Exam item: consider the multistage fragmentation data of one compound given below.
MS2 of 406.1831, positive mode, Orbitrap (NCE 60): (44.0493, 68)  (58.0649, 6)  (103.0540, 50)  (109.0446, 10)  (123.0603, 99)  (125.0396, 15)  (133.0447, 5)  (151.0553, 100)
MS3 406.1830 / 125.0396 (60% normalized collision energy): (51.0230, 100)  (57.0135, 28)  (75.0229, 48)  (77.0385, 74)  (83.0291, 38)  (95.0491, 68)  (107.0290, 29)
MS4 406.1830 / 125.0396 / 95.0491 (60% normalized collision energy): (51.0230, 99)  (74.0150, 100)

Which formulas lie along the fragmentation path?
C22H26F2NO4+, minus C15H20FNO3 gives C7H6FO+
adduct	[M+H]+
formula	C22H25F2NO4
smiles	OC(CNCC(O)C1CCc2cc(F)ccc2O1)C1CCc2cc(F)ccc2O1
name	Levonebivolol
